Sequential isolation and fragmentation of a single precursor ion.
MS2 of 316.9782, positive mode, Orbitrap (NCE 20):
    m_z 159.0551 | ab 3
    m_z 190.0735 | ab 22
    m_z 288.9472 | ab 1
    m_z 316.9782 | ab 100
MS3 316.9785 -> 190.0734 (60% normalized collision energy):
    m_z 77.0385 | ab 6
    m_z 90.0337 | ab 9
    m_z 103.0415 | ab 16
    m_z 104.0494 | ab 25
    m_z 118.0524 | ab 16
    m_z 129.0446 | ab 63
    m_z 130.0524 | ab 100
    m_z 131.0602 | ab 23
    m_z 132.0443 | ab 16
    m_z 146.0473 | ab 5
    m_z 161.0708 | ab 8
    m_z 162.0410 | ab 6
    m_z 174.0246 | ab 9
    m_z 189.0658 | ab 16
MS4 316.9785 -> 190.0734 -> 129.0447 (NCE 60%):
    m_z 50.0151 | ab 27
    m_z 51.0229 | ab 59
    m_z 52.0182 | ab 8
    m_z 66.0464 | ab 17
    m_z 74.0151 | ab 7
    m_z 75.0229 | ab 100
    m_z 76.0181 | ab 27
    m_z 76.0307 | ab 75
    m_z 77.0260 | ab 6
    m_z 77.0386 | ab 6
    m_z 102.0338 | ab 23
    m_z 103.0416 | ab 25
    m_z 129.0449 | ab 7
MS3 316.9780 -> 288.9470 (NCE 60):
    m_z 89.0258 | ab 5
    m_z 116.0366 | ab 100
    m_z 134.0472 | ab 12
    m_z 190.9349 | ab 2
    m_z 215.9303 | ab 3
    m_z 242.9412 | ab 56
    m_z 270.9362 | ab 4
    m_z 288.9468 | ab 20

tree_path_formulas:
C10H10IN2O2+ -(I)-> C10H10N2O2+ -(C2H5O2)-> C8H5N2+
C10H10IN2O2+ -(C2H4)-> C8H6IN2O2+
What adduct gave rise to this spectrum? [M+H]+
Which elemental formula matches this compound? C10H9IN2O2
Q: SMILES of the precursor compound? COC(=O)c1ccc2c(I)n(C)nc2c1
